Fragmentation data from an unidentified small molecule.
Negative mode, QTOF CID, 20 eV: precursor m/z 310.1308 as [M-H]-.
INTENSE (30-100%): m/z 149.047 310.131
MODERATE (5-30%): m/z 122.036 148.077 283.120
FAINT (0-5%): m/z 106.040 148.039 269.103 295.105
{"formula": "C16H17N5O2", "groups": "amide, aniline nitrogen, benzene ring, pyrimidine", "smiles": "CCNC(=O)c1ccc(CNc2ncnc3onc(C)c23)cc1"}
